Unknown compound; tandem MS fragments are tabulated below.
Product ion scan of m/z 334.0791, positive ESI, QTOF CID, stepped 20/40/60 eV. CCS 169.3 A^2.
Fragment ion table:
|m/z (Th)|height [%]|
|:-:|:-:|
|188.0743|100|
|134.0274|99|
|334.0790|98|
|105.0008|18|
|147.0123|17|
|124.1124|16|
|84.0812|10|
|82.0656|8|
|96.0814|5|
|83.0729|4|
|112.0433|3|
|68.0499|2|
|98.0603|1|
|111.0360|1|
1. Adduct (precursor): [M+H]+
2. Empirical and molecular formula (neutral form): C13H17ClFN3O2S
3. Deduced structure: C1CN(S(=O)(=O)C2CC2)CCC1Nc1ncc(Cl)cc1F
